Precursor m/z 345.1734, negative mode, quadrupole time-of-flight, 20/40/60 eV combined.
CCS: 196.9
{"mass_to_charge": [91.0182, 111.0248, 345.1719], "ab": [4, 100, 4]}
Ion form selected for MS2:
[M-H]-
Formula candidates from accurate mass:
C18H23FN4O2 (+0.5 ppm), C16H28FN2O3P (-4.3 ppm), C12H28ClFN4O4 (+6.8 ppm), C14H19FN10 (+8.3 ppm); 42 CHNOPSFCl formulas within 10 ppm
Molecular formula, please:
C18H23FN4O2
Ion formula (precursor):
C18H22FN4O2-
Determine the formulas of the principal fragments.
111.0248 C6H4FO-; 91.0182 C6H3O-
Hydrogen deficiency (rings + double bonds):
9
Enter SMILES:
COC1CC(c2nc(C3CC3)n[nH]2)N(CCOc2ccc(F)cc2)C1
